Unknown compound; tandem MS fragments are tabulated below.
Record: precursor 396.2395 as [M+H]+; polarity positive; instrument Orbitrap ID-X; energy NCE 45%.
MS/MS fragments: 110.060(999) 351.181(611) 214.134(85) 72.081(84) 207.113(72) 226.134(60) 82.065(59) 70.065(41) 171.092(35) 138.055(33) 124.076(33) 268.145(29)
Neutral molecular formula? C22H29N5O2
Functional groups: amide; lactam; tertiary amine; aniline nitrogen; benzene ring; pyridine; piperazine
Structure, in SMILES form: c1(N2CCN(C(=O)C3CC(=O)N(CCN(C)C)C3)CC2)ccnc2ccccc12
